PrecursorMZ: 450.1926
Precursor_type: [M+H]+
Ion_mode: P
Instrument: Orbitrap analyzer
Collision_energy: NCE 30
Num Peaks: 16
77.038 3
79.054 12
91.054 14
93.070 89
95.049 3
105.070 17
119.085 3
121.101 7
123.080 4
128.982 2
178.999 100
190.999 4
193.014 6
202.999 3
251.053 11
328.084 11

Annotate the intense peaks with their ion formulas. 328.084 C18H18NOS2+; 178.999 C9H7S2+; 123.080 C8H11O+; 121.101 C9H13+; 105.070 C8H9+; 93.070 C7H9+; 91.054 C7H7+; 79.054 C6H7+
Proposed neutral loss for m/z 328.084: C9H14
Neutral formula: C27H31NOS2
Degree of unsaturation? 13
What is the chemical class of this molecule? Bi- and oligothiophenes
Top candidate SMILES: CCN(CC=CC#CC(C)(C)C)Cc1cccc(OCc2cc(-c3ccsc3)cs2)c1
